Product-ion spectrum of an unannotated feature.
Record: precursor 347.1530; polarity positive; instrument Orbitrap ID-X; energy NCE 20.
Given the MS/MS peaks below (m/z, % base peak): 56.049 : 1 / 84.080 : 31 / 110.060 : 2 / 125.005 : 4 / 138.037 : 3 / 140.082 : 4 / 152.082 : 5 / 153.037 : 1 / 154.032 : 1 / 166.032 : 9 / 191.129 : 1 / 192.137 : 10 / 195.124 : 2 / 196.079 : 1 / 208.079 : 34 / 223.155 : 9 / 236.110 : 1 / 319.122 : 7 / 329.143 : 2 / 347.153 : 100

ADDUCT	[M+H]+
FORMULA	C17H22N4O2S
NAME	1-{4-[(3-ETHOXYPYRAZIN-2-YL)AMINO]PIPERIDIN-1-YL}-2-(THIOPHEN-2-YL)ETHAN-1-ONE
SMILES	CCOc1nccnc1NC1CCN(C(=O)Cc2cccs2)CC1
